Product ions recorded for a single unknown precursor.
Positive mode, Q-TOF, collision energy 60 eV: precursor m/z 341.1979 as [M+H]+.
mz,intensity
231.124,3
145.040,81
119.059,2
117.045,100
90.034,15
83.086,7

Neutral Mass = 340.1899
Precursor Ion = C19H25N4O2+
Fragments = 145.040 C8H5N2O+, 117.045 C7H5N2+, 90.034 C6H4N+, 83.086 C6H11+
Formula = C19H24N4O2
Rdbe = 10
Groups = amide; benzene ring; piperazine; imidazole
Smiles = O=C(c1ccc2[nH]cnc2c1)N1CCN(C(=O)C2CCCCC2)CC1
